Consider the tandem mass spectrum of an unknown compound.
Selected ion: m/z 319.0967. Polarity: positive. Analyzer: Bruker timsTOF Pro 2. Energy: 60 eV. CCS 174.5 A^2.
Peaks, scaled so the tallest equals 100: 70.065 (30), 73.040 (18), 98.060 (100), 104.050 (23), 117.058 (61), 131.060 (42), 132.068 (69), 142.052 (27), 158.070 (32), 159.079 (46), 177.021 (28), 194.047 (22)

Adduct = [M+H]+
Formula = C15H15ClN4O2
Smiles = c1cc(NC(=O)C2CCCC(=O)N2)nn1-c1ccccc1Cl
